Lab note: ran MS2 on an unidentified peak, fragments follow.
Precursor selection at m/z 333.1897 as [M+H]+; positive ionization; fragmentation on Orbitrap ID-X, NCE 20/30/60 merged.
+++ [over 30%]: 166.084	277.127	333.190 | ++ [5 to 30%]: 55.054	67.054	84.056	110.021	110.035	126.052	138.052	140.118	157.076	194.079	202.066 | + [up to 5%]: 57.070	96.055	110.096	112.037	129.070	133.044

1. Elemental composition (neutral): C15H23F3N4O
2. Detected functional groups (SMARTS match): amide; tertiary amine; piperidine; pyrazole; trifluoromethyl
3. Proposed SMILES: CC(C)(C)n1cc(NC(=O)C2CCCN(CC(F)(F)F)C2)cn1
